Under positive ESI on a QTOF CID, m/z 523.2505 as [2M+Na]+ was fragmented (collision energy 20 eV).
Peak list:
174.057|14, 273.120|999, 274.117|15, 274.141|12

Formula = C13H18N2O3
Groups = carboxylic acid; amide; pyridine
Smiles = CCc1ccnc(C(=O)NC(C(=O)O)C(C)C)c1
